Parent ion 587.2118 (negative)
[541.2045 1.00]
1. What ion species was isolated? [M+HCOO]-
2. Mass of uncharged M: 542.2141
3. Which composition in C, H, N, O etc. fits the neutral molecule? C28H29F3N4O4
4. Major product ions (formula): 541.2045 C28H28F3N4O4-
5. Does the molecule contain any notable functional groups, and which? amide; benzene ring; pyridine; morpholine; trifluoromethyl
6. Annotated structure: Cc1ncc(NC(=O)c2cccc(C(F)(F)F)c2)cc1-c1cnc(OC2CCOCC2)c(N2CCOCC2)c1
7. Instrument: Orbitrap ID-X
8. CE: NCE 15
